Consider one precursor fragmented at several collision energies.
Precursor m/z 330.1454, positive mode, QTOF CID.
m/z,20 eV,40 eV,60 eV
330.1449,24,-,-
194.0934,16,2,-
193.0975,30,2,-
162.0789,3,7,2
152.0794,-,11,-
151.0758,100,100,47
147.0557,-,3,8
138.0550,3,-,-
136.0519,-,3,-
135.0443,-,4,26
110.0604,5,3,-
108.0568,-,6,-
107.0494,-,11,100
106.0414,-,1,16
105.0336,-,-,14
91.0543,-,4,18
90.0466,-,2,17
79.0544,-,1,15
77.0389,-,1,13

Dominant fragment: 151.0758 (C9H11O2+) at low energy, 107.0494 (C7H7O+) at high energy.
Note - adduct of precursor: [M+H]+
Fragment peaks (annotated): 194.0934 C9H12N3O2+, 193.0975 C10H13N2O2+, 151.0758 C9H11O2+, 135.0443 C8H7O2+, 107.0494 C7H7O+, 105.0336 C7H5O+, 91.0543 C7H7+, 90.0466 C7H6+
Assigned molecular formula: C17H19N3O4
Inferred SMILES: COc1ccc(Cc2noc(Cc3c(C)noc3C)n2)cc1OC
